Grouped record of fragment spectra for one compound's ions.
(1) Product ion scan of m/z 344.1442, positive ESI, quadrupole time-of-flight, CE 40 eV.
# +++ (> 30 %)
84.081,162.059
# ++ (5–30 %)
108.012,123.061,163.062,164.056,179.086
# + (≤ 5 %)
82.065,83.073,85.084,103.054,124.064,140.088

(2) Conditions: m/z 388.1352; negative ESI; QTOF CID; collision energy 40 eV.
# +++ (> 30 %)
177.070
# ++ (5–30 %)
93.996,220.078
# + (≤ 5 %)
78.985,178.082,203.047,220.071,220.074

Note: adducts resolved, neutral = 343.1369 from 344.1442 as [M+H]+, 343.1370 from 388.1352 as [M+HCOO]-.
Molecular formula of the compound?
C15H22FN3O3S
Q: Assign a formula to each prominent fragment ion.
from the [M+HCOO]- precursor, 177.070 C6H13N2O2S-; 93.996 CH4NO2S-
Inferred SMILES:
CS(=O)(=O)N1CCCC(NC(=O)NCCc2ccc(F)cc2)C1
What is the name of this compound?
1-[2-(4-fluorophenyl)ethyl]-3-(1-methanesulfonylpiperidin-3-yl)urea
